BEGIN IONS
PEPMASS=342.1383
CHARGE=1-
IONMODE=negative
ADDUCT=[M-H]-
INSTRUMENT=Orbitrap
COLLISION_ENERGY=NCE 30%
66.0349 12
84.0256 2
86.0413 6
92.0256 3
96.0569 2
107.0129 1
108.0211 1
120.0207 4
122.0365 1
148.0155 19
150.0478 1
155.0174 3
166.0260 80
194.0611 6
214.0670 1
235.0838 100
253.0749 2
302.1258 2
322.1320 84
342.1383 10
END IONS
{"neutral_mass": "343.1456", "precursor_ion": "C14H18F2N5O3-", "fragments": "322.1320 C14H17FN5O3-; 235.0838 C10H11N4O3-; 148.0155 C6H2N3O2-; 86.0413 C4H5FN-; 66.0349 C4H4N-", "neutral_losses": "FH (hydrogen fluoride) to 322.1320", "formula": "C14H19F2N5O3", "rdbe": "7", "groups": "amide, urea, morpholine, pyrrolidine, pyrazole", "smiles": "O=C(Cn1cc(NC(=O)N2CCC(F)(F)C2)cn1)N1CCOCC1"}
